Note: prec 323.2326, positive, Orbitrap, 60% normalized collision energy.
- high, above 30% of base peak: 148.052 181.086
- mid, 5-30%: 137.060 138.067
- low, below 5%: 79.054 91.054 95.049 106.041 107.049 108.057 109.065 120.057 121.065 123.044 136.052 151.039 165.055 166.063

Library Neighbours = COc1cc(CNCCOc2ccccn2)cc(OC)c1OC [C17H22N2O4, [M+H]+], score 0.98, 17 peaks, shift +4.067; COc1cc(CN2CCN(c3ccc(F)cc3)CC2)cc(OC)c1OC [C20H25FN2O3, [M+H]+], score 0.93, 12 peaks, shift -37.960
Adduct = [M+H]+
Candidate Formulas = C16H32F2N2S (-0.3 ppm), C18H30N2O3 (-1.0 ppm), C11H27FN8O2 (+3.8 ppm); 8 CHNOPSFCl formulas within 5 ppm
Formula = C18H30N2O3
Fragments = 181.086 C10H13O3+, 151.039 C8H7O3+, 148.052 C9H8O2+, 138.067 C8H10O2+, 137.060 C8H9O2+, 136.052 C8H8O2+, 123.044 C7H7O2+, 91.054 C7H7+
Diagnostic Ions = 91.054 = benzyl/tropylium
Rdbe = 5
Smiles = CCC(C)N1CCN(Cc2cc(OC)c(OC)c(OC)c2)CC1
